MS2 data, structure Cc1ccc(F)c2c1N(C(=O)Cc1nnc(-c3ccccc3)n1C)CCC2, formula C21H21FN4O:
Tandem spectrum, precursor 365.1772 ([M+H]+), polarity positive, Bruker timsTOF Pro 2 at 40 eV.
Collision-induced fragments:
S (30-100%): 365.178, 200.082, 172.088
M (5-30%): 192.083, 118.066
W (0-5%): 166.103, 164.088, 164.051, 138.072
CCS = 190.9
